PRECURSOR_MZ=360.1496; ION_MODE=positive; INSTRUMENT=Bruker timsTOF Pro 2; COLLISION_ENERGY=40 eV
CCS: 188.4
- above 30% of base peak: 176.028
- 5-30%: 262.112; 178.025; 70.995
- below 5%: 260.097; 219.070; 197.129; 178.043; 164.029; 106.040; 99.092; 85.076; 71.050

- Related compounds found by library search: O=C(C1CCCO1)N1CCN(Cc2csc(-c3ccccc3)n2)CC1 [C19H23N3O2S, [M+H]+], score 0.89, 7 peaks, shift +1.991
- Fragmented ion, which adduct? [M+H]+
- Neutral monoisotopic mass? 359.1416
- Formulas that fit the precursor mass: C14H22FN5O3S (-1.2 ppm), C17H21N5O2S (+2.0 ppm), C10H26N5O5PS (+8.6 ppm), C14H17N9O3 (-8.7 ppm); 71 CHNOPSFCl formulas within 10 ppm
- Formula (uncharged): C17H21N5O2S
- Main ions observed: 262.112 C12H16N5S+, 176.028 C8H6N3S+
- Please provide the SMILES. O=C(C1CCCO1)N1CCN(Cc2csc(-c3ncccn3)n2)CC1
- What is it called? 2-(4-{[4-(oxolane-2-carbonyl)piperazin-1-yl]methyl}-1,3-thiazol-2-yl)pyrimidine
